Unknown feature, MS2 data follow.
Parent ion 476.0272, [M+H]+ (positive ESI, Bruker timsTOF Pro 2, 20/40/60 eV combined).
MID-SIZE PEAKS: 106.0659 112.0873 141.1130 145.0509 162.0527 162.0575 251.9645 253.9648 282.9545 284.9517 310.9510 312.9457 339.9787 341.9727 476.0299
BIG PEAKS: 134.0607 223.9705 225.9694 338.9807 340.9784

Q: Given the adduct [M+H]+, what is the neutral mass? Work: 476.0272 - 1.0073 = 475.0199 Da.
Allowing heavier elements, C20H18BrN3O4S fits at -0.5 ppm (RDBE 13).
Fragments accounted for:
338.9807 C13H12BrN2O2S+, loss of C7H7NO2
282.9545 C10H8BrN2OS+, loss of C10H11NO3
134.0607 C8H8NO+, loss of C12H11BrN2O3S
106.0659 C7H8N+, loss of C13H11BrN2O4S
Substructure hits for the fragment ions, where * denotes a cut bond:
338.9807 *C(=O)C(C)Sc1nc2ccc(Br)cc2c(=O)n1CC
282.9545 *Sc1nc2ccc(Br)cc2c(=O)n1CC
The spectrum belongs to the C20H18BrN3O4S compound CCn1c(SC(C)C(=O)Nc2ccc3c(c2)OCO3)nc2ccc(Br)cc2c1=O.
